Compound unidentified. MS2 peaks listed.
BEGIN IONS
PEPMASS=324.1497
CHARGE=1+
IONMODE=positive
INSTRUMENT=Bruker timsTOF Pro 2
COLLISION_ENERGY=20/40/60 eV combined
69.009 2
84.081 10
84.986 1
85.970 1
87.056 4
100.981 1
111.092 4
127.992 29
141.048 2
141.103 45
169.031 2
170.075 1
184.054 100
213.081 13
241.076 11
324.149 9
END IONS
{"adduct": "[M+H]+", "formula": "C14H21N5O2S", "groups": "lactam, urea", "smiles": "CC(C)(C)c1nnc(NC(=O)N2CC(=O)N(CC3CC3)C2)s1", "name": "N-(5-tert-butyl-1,3,4-thiadiazol-2-yl)-3-(cyclopropylmethyl)-4-oxoimidazolidine-1-carboxamide"}
